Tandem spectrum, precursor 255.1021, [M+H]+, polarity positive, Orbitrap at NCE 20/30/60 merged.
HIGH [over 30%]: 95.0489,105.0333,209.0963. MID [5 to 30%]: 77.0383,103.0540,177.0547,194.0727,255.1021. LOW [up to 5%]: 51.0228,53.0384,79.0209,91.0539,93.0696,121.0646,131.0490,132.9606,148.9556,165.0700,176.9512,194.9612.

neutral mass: 254.0943
precursor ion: C16H15O3+
fragments: 209.0963 C15H13O+, 177.0547 C10H9O3+, 105.0333 C7H5O+, 103.0540 C8H7+, 77.0383 C6H5+
neutral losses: CH2O2 (formic acid (or H2O + CO)) to 209.0963; C6H6 (benzene) to 177.0547
formula: C16H14O3
groups: carboxylic acid, ketone, benzene ring
smiles: CC(C(=O)O)c1cccc(C(=O)c2ccccc2)c1
name: Dexketoprofen
